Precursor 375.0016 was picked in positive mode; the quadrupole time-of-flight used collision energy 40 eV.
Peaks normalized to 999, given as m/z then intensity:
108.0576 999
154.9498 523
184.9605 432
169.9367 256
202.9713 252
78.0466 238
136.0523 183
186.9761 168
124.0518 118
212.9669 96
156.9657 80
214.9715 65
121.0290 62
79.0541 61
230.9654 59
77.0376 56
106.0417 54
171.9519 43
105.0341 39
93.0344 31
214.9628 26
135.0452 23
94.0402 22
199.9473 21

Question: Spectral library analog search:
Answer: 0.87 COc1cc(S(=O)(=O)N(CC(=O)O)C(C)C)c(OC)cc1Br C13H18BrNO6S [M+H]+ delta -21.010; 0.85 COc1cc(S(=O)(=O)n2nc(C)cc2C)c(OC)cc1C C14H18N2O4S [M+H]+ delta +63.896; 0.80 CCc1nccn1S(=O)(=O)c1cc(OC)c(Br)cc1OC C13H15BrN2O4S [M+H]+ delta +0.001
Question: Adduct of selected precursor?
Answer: [M+H]+
Question: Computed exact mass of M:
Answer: 373.9936
Question: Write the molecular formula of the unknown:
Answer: C13H15BrN2O4S
Question: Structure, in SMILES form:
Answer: COc1cc(S(=O)(=O)n2nc(C)cc2C)c(OC)cc1Br
Question: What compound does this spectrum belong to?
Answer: 1-(4-bromo-2,5-dimethoxybenzenesulfonyl)-3,5-dimethyl-1H-pyrazole
